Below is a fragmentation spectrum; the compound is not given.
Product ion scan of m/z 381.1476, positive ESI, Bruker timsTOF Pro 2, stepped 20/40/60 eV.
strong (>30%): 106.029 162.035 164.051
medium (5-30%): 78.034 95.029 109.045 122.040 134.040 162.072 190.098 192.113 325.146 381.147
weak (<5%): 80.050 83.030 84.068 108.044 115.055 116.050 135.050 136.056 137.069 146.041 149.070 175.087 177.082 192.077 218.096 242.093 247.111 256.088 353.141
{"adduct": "[M+H]+", "formula": "C19H17FN6O2", "smiles": "O=C(c1cccnc1)N1CCN(C(=O)c2cn(-c3ccc(F)cc3)nn2)CC1"}
